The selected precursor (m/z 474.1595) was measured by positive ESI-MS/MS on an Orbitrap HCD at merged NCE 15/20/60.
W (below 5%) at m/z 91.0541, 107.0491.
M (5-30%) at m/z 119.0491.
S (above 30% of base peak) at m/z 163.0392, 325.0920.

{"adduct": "[M+NH4]+", "formula": "C20H24O12", "smiles": "O=c1ccc2ccc(OC3OC(COC4OCC(O)C(O)C4O)C(O)C(O)C3O)cc2o1", "reported_from": "Stellera chamaejasme"}
